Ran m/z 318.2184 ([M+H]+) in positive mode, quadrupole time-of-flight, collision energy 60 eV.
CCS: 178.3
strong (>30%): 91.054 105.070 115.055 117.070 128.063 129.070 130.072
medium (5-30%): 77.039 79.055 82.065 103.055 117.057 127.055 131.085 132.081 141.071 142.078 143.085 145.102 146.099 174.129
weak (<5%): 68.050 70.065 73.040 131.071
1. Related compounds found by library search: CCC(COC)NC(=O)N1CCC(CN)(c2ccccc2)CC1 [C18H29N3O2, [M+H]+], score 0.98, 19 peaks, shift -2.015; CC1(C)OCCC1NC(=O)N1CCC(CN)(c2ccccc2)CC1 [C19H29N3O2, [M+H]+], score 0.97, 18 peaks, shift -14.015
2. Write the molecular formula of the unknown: C18H27N3O2
3. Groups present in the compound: primary amine; urea; benzene ring; piperidine
4. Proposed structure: NCC1(c2ccccc2)CCN(C(=O)NC2CCCOC2)CC1
